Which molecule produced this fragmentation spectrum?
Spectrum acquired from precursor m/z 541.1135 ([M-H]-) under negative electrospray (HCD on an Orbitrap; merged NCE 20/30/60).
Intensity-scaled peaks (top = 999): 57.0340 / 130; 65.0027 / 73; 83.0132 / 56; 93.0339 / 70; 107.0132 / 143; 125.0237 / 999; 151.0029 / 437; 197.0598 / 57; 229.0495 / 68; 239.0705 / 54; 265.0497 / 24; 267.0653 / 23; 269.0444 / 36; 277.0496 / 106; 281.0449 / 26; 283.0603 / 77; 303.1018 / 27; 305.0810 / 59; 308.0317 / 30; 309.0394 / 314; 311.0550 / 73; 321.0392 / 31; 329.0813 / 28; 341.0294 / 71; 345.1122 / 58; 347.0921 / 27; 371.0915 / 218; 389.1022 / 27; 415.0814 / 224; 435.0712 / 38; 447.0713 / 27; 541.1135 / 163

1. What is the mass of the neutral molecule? 542.1213
2. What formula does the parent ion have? C30H21O10-
3. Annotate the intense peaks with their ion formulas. 309.0394 C17H9O6-; 151.0029 C7H3O4-; 125.0237 C6H5O3-
4. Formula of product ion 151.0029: C7H3O4-
5. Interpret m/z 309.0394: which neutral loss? C13H12O4
6. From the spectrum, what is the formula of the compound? C30H22O10
7. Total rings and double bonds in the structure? 20
8. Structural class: Biflavonoids and polyflavonoids
9. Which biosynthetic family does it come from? Shikimates and Phenylpropanoids; Flavonoids; Flavanones
10. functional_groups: ketone; phenol; benzene ring
11. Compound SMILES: c12cc(O)cc(O)c1C(=O)C(C1C(=O)c3c(O)cc(O)cc3OC1c1ccc(O)cc1)C(c1ccc(O)cc1)O2
12. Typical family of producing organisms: Thymelaeaceae
